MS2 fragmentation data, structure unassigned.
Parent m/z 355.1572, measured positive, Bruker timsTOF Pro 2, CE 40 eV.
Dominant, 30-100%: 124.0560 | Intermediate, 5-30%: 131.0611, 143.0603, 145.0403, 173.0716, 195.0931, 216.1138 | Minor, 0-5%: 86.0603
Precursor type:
[M+H]+
What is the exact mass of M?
354.1492
Which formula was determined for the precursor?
C19H20FN4O2+
Major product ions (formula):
195.0931 C10H12FN2O+; 143.0603 C9H7N2+; 124.0560 C7H7FN+
Peak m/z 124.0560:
C7H7FN+
Neutral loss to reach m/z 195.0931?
C9H8N2O
Which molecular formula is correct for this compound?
C19H19FN4O2
double_bond_equivalents:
12
Substructures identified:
amide, tertiary amine, nitrile, benzene ring, aryl fluoride
Report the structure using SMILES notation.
c1ccc(NC(=O)CCN(C)CC(=O)Nc2cccc(F)c2)c(C#N)c1
